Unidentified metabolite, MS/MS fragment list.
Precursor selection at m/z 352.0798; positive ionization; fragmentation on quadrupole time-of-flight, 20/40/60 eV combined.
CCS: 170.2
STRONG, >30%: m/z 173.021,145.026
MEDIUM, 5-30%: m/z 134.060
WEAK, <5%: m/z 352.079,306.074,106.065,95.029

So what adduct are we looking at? [M+H]+
Mass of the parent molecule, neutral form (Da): 351.0718
Best-matching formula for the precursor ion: C17H13F3NO4+
Major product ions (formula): 173.021 C8H4F3O+, 145.026 C7H4F3+, 134.060 C8H8NO+
The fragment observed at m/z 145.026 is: C7H4F3+
Determine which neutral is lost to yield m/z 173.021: C9H9NO3
Empirical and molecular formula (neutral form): C17H12F3NO4
Ring/double-bond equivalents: 11
Structural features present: carboxylic acid; amide; benzene ring; trifluoromethyl
SMILES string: O=C(O)C1CN(C(=O)c2cccc(C(F)(F)F)c2)c2ccccc2O1
